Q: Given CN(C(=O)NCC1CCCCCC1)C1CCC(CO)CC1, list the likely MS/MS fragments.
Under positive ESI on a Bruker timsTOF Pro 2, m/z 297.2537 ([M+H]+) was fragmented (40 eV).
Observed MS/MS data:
<mz>69.0700 75.0554 93.0702 95.0859 111.1169 128.1434 144.1390 185.1658</mz>
<intensity>38 30 77 1000 81 63 379 407</intensity>
<assignment>"C5H9+" "C2H7N2O+" "C7H9+" "C7H11+" "C8H15+" "C8H18N+" "C8H18NO+" "C10H21N2O+"</assignment>
Collision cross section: 180.2
